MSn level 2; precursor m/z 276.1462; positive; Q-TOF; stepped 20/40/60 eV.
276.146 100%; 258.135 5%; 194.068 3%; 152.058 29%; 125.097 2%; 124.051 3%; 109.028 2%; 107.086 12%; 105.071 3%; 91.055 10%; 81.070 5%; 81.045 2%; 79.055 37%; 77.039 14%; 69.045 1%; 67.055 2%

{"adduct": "[M+H]+", "neutral_mass": "275.1382", "formula": "C13H17N5O2", "precursor_ion": "C13H18N5O2+", "fragments": "152.058 C5H6N5O+; 107.086 C8H11+; 91.055 C7H7+; 79.055 C6H7+; 77.039 C6H5+", "rdbe": "8", "groups": "pyrimidine", "smiles": "Cn1nnc2c(=O)n(CC3CCC4(CCC4)O3)cnc21"}
